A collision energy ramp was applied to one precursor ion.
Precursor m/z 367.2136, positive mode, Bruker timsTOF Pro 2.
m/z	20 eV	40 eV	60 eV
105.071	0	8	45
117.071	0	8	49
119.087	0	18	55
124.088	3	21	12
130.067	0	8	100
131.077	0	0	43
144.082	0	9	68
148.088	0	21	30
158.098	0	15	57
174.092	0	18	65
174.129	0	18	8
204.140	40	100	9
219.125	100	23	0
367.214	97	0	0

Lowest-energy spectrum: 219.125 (C11H15N4O+) on top. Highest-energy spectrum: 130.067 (C9H8N+) on top.
Q: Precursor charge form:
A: [M+H]+
Q: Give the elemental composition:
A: C21H26N4O2
Q: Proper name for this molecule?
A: 4-{[3-(1,5-dimethyl-1H-pyrazol-4-yl)-1,2-oxazol-5-yl]methyl}-2-(4-ethylphenyl)morpholine
Q: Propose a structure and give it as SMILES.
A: CCc1ccc(C2CN(Cc3cc(-c4cnn(C)c4C)no3)CCO2)cc1
